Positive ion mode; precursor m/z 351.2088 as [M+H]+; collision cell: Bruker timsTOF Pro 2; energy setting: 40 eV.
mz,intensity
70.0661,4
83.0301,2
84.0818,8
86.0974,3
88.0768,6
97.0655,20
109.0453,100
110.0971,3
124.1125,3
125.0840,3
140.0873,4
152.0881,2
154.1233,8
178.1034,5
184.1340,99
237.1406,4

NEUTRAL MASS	350.2006
FORMULA	C19H27FN2O3
GROUPS	amide, tertiary amine, benzene ring, morpholine, aryl fluoride
SMILES	CC1CN(CC(=O)N(C)Cc2ccc(F)cc2)CC2(CCOCC2)O1
